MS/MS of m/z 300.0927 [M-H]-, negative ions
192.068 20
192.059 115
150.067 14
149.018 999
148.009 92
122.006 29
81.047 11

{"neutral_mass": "301.0997", "formula": "C14H15N5OS", "groups": "amide, benzene ring, pyrazole, thiazole", "smiles": "Cc1cc(C(=O)NCCNc2nc3ccccc3s2)[nH]n1", "instrument": "Bruker timsTOF Pro 2", "collision_energy": "40 eV", "ccs": "168.4"}
